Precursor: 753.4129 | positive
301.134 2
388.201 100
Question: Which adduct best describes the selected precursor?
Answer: [2M+Na]+
Question: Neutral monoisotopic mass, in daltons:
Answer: 365.2115
Question: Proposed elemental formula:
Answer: C19H28FN3O3
Question: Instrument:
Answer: Bruker timsTOF Pro 2
Question: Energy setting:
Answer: 40 eV
Question: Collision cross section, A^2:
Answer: 252.5
